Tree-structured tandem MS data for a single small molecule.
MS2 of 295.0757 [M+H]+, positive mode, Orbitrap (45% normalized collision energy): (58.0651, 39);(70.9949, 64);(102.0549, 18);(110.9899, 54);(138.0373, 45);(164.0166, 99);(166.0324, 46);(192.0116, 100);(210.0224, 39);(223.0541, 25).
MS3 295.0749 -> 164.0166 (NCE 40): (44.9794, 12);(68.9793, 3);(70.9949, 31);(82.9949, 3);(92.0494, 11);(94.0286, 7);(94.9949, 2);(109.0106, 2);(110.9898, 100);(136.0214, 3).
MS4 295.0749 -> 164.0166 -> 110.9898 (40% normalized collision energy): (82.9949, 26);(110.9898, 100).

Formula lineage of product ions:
C13H15N2O4S+ -(C5H9NO3)-> C8H6NOS+ -(C3H3N)-> C5H3OS+
Q: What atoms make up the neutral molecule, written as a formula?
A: C13H14N2O4S
Q: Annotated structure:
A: Cc1sc(-c2ccco2)nc1C(=O)N(C)C(C)C(=O)O
